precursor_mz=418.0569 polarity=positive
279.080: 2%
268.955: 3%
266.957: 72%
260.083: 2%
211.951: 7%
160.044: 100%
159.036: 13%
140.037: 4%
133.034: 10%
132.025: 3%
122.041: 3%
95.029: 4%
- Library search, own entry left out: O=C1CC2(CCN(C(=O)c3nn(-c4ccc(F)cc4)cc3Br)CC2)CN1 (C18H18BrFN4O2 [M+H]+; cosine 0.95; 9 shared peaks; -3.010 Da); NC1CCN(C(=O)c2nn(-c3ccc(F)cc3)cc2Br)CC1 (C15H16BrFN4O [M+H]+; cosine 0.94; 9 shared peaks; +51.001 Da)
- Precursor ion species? [M+H]+
- Composition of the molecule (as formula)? C19H17BrFN3O2
- Peak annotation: 266.957 C10H5BrFN2O+; 160.044 C9H5FN2+; 159.036 C9H4FN2+; 140.037 C9H4N2+; 95.029 C6H4F+
- Which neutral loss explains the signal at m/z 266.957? C9H13NO
- What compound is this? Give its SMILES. CCCOc1ccccc1NC(=O)c1nn(-c2ccccc2F)cc1Br
- Instrument: Bruker timsTOF Pro 2
- CE: 60 eV
- Collision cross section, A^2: 202.8
